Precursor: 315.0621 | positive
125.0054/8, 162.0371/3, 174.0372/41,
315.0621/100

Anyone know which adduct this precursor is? [M+H]+
Empirical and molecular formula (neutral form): C16H14N2OS2
Identify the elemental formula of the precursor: C16H15N2OS2+
Which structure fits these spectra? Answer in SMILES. c1cnc(-c2cccs2)c(CNC(=O)c2cc(C)cs2)c1
MS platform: Orbitrap ID-X
CE: 20% (normalized)
